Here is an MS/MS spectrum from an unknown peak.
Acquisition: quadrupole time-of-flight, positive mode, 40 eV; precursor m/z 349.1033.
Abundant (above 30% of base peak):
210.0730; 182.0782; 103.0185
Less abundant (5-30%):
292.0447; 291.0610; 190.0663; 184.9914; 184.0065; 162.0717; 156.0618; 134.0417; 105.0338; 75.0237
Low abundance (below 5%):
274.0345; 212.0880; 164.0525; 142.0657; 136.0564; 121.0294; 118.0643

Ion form [M+H]+; neutral M computed as 349.1033 - 1.0073 = 348.0960.
107 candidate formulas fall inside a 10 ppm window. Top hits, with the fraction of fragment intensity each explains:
C11H13N10O2P -0.1 ppm, 99%
C12H12F4N6O2 +0.7 ppm, 98%
C14H16ClF3N4O -1.3 ppm, 98%
C14H18F2N2O4S +1.4 ppm, 100%
C10H17FN8OS2 +2.7 ppm, 98%
Most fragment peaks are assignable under C14H18F2N2O4S, so it is kept (+1.4 ppm, RDBE 6).
Can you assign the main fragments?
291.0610 C11H13F2N2O3S+, loss of C3H6O
210.0730 C11H10F2NO+, loss of C3H9NO3S
184.0065 C7H6NO3S+, loss of C7H13F2NO
182.0782 C10H10F2N+, loss of C4H9NO4S
162.0717 C10H9FN+, loss of C4H10FNO4S
134.0417 C5H6F2NO+, loss of C9H13NO3S
105.0338 C7H5O+, loss of C7H14F2N2O3S; benzoyl
Fragment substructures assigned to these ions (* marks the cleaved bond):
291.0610 *NS(=O)(=O)c1ccc(C(=O)N2CC(F)C(F)C2)cc1
210.0730 *c1ccc(C(=O)N2CC(F)C(F)C2)cc1
184.0065 *NS(=O)(=O)c1ccc(C(*)=O)cc1
134.0417 *C(=O)N1CC(F)C(F)C1
Confirmed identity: 4-[(3R,4S)-3,4-difluoropyrrolidine-1-carbonyl]-N-(1-hydroxypropan-2-yl)benzene-1-sulfonamide, C14H18F2N2O4S, CC(CO)NS(=O)(=O)c1ccc(C(=O)N2CC(F)C(F)C2)cc1
Be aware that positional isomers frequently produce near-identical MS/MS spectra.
